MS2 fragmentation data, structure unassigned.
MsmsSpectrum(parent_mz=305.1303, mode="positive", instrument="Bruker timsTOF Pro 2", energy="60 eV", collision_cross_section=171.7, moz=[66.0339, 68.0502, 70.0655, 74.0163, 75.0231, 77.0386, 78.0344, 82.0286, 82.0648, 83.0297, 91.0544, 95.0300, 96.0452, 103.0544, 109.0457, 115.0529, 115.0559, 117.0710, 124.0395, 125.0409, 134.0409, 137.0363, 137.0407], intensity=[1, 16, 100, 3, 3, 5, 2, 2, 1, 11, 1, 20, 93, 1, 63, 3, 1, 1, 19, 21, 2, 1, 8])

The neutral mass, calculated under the [M+H]+ assumption, is 305.1303 - 1.0073 = 304.1230 Da.
formula_candidates=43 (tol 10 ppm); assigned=C16H17FN2O3; error=+2.3 ppm; rdbe=9
Fragment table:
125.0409 C7H6FO+, loss of C9H12N2O2
124.0395 C6H6NO2+, loss of C10H12FNO
109.0457 C7H6F+, loss of C9H12N2O3; fluorobenzyl
95.0300 C6H4F+, loss of C10H14N2O3
70.0655 C4H8N+, loss of C12H10FNO3; pyrrolinium (proline/pyrrolidine immonium)
Q: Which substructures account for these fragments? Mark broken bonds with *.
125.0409 *C(*)Oc1cccc(F)c1
124.0395 *C(=O)Cc1cc(C)on1
95.0300 *c1cccc(F)c1
70.0655 *C1CCN(*)C1
The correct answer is 1-[3-(3-fluorophenoxy)pyrrolidin-1-yl]-2-(5-methyl-1,2-oxazol-3-yl)ethan-1-one, C16H17FN2O3, SMILES Cc1cc(CC(=O)N2CCC(Oc3cccc(F)c3)C2)no1.
